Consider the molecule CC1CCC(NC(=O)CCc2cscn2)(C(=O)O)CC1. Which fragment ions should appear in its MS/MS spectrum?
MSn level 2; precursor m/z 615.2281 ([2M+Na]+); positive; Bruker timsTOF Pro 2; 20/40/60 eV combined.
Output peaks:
319.109[100]
180.010[24]
179.026[3]
Collision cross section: 239.2
